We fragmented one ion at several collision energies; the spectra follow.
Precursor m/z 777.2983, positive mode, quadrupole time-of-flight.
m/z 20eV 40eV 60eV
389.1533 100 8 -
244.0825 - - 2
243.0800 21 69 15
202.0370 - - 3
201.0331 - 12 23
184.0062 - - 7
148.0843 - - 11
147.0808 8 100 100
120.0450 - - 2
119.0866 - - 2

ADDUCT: [2M+H]+
FORMULA: C20H24N2O4S
SMILES: CC(C)NS(=O)(=O)c1cccc(C(=O)NC2CCCc3c(O)cccc32)c1
